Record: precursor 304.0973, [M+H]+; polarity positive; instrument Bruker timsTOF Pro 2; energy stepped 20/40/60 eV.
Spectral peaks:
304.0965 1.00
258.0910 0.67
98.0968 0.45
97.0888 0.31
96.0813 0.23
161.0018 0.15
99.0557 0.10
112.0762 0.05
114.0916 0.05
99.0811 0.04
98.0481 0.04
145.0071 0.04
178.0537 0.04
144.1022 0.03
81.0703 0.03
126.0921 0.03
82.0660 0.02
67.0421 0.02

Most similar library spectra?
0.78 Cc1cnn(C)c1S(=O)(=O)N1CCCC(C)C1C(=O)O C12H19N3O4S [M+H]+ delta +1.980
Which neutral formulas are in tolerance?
C9H22NO6PS (-1.7 ppm), C11H17N3O5S (+3.7 ppm), C9H19F2N3O2S2 (+4.4 ppm), C9H11F6N5 (-6.1 ppm); 51 CHNOPSFCl formulas within 10 ppm
Which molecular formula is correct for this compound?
C11H17N3O5S
Which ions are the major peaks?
258.0910 C10H16N3O3S+; 98.0968 C6H12N+; 97.0888 C6H11N+
Degrees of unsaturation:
5
Structure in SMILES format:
CCC1(C(=O)O)CCCN1S(=O)(=O)c1c(N)noc1C
